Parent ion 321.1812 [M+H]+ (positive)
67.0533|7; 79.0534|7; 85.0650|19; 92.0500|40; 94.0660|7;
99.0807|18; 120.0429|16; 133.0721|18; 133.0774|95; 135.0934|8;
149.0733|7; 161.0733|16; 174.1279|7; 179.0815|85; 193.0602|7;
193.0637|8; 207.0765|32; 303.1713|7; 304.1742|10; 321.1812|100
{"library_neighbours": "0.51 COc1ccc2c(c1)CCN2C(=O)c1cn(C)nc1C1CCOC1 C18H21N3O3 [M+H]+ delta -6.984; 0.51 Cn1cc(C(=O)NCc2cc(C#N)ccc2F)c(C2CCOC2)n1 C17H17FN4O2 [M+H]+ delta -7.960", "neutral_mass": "320.1736", "formula": "C17H24N2O4", "precursor_ion": "C17H25N2O4+", "smiles": "CCC1(CC)C(OC)CC1N(C)C(=O)c1ccnc(C(=O)O)c1", "name": "4-[(2,2-diethyl-3-methoxycyclobutyl)(methyl)carbamoyl]pyridine-2-carboxylic acid", "instrument": "Bruker timsTOF Pro 2", "collision_energy": "stepped 20/40/60 eV", "ccs": "181.4"}
